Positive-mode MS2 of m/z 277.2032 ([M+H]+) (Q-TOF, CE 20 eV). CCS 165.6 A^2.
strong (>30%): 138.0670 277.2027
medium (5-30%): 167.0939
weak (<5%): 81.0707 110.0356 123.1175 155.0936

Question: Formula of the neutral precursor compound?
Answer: C15H24N4O
Question: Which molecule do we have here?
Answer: 6-(2-ethyl-5-methyl-2H-1,2,3-triazole-4-carbonyl)-9-methyl-6-azaspiro[3.5]nonane
Question: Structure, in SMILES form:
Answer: CCn1nc(C)c(C(=O)N2CCC(C)C3(CCC3)C2)n1
